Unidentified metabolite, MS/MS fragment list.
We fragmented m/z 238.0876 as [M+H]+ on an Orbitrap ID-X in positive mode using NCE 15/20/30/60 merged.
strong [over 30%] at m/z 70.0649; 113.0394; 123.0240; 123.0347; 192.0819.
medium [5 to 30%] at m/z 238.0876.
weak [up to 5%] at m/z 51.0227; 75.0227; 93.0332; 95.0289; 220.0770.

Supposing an [M+H]+ ion, M works out to 238.0876 - 1.0073 = 237.0803 Da.
Within 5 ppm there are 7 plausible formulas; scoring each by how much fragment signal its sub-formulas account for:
C12H12FNO3 +0.9 ppm, 84%
C9H13F2NO4 -4.0 ppm, 28%
C7H13ClFN5O +4.5 ppm, 28%
Since C12H12FNO3 explains more fragment intensity than any rival, it was chosen (+0.9 ppm, RDBE 7).
Assign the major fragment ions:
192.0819 C11H11FNO+, loss of formic acid (or H2O + CO) (CH2O2)
123.0240 C7H4FO+, loss of C5H9NO2
95.0289 C6H4F+, loss of C6H9NO3
70.0649 C4H8N+, loss of C8H5FO3; pyrrolinium (proline/pyrrolidine immonium)
For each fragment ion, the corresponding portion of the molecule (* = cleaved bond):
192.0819 *C1CCCN1C(=O)c1ccc(F)cc1
123.0240 *C(=O)c1ccc(F)cc1
95.0289 *c1ccc(F)cc1
70.0649 *C1CCCN1*
The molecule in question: 1-(4-fluorobenzoyl)pyrrolidine-2-carboxylic acid (C12H12FNO3), SMILES O=C(O)C1CCCN1C(=O)c1ccc(F)cc1.
